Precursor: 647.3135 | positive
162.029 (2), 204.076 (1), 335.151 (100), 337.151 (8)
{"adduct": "[2M+Na]+", "neutral_mass": "312.1620", "formula": "C14H24N4O2S", "fragments": "335.151 C14H24N4NaO2S+", "rdbe": "5", "smiles": "C1CSCCN(C(=O)NCCc2nc(C(C)C)no2)C1C", "instrument": "Bruker timsTOF Pro 2", "collision_energy": "20/40/60 eV combined", "ccs": "243.9"}
